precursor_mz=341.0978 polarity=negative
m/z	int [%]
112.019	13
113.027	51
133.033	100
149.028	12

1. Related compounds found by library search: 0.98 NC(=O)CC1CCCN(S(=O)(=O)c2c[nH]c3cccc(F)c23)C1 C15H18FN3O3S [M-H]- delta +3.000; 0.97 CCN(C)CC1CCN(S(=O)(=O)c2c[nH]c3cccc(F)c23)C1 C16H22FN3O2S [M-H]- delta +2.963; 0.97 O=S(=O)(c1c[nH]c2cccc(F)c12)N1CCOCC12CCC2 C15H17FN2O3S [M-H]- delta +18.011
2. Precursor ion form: [M-H]-
3. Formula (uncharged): C15H19FN2O4S
4. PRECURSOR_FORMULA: C15H18FN2O4S-
5. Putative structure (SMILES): N1(S(=O)(=O)c2c[nH]c3cccc(F)c23)CC(OC)CC1COC
6. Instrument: Bruker timsTOF Pro 2
7. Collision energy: 60 eV
8. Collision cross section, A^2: 169.6
